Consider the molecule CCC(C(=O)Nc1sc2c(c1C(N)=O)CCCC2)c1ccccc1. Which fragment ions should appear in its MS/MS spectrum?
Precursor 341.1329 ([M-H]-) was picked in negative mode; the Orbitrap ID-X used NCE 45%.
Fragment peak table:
41.9980	0.18
122.0366	0.15
125.0422	0.16
152.0530	1.00
161.0712	0.29
178.0321	0.71
195.0589	0.11
